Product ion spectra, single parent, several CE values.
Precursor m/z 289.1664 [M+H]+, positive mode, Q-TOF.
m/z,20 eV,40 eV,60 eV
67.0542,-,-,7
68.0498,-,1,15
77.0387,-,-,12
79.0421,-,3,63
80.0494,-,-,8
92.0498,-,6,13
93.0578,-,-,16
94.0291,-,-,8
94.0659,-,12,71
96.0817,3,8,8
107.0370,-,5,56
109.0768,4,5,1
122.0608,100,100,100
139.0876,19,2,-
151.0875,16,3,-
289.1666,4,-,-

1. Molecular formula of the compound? C15H20N4O2
2. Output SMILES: c1cc(C(=O)NC(C)(c2noc(C)n2)C2CC2)c(CC)[nH]1
